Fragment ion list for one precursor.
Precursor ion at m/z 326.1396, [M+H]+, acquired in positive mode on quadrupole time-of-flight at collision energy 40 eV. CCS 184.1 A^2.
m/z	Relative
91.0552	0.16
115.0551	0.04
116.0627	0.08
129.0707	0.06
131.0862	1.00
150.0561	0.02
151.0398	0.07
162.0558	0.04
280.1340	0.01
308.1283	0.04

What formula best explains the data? C19H19NO4. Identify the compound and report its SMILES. COc1cc(NC(=O)C2(c3cccc(C)c3)CC2)ccc1C(=O)O.
